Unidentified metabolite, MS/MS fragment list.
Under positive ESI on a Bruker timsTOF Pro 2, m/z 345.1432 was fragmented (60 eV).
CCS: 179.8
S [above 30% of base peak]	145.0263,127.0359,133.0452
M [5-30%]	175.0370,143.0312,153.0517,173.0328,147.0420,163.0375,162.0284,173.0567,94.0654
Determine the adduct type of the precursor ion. [M+H]+
What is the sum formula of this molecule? C16H19F3N2O3
What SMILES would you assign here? Cc1cc(CN(C)CC(O)COc2ccc(C(F)(F)F)cc2)no1
